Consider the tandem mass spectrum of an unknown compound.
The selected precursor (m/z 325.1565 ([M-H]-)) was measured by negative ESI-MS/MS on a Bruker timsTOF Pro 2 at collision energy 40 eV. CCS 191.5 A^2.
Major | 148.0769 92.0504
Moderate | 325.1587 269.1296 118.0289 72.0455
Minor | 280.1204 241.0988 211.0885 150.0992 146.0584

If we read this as [M-H]-, the neutral should be 325.1565 + 1.0073 = 326.1638 Da.
For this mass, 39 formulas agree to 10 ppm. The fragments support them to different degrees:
C12H22N8OS +0.1 ppm, 100%
C19H22N2O3 +2.3 ppm, 98%
C14H23ClN6O +4.9 ppm, 98%
C13H23N6O2P +5.4 ppm, 99%
C12H19FN8O2 +7.0 ppm, 100%
Equal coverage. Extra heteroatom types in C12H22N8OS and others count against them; C19H22N2O3 stands (+2.3 ppm, RDBE 10).
The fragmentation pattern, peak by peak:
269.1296 C16H17N2O2-, loss of C3H4O
148.0769 C9H10NO-, loss of C10H11NO2
118.0289 C7H4NO-, loss of C12H17NO2
92.0504 C6H6N-, loss of C13H15NO3
72.0455 C3H6NO-, loss of C16H15NO2
Q: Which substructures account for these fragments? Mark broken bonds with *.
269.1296 *Nc1cccc(C(=O)Nc2cccc(COCC)c2)c1
148.0769 *c1cccc(NC(=O)CC)c1
72.0455 *NC(=O)CC
Compound: CCOCc1cccc(NC(=O)c2cccc(NC(=O)CC)c2)c1; Formula: C19H22N2O3
